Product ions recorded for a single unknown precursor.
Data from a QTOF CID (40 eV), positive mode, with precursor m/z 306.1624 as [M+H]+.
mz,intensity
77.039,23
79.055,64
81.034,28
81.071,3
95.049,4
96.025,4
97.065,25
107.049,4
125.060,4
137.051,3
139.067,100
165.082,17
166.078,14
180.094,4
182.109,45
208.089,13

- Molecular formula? C16H20FN3O2
- SMILES: O=C(C1CC2CCC1O2)N1CCN(c2ccc(F)cn2)CC1
